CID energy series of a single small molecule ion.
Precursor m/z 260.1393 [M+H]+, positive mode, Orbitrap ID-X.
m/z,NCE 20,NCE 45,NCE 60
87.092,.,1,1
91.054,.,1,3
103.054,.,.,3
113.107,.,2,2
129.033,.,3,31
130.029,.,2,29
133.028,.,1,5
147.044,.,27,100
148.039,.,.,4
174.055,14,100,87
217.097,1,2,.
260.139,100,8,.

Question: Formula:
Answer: C14H17N3O2
Question: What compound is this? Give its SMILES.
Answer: c1ccc2c(c1)C(=O)N(CCN1CCNCC1)C2=O
